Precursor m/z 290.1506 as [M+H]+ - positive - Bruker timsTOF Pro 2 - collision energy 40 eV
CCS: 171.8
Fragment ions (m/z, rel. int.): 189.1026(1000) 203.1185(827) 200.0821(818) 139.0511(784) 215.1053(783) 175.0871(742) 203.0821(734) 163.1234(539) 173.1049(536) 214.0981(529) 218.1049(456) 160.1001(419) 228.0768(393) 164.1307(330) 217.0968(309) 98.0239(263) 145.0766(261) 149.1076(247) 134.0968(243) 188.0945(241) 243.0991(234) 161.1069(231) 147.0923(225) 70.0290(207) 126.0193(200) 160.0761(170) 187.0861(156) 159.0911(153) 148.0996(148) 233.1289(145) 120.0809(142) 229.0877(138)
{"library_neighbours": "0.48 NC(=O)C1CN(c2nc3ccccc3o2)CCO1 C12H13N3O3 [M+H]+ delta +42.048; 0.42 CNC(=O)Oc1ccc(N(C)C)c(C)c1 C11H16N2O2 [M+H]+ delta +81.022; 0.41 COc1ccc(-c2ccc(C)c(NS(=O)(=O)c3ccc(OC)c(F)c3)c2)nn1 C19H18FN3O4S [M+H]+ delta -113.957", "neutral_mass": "289.1426", "formula": "C15H19N3O3", "fragments": "218.1049 C12H14N2O2+, 214.0981 C12H12N3O+, 203.1185 C12H15N2O+, 203.0821 C11H11N2O2+, 189.1026 C11H13N2O+, 175.0871 C10H11N2O+, 163.1234 C10H15N2+, 139.0511 C6H7N2O2+", "smiles": "o1nc(OC)cc1C(=O)N(C)c1ccc(C)c(N(C)C)c1"}
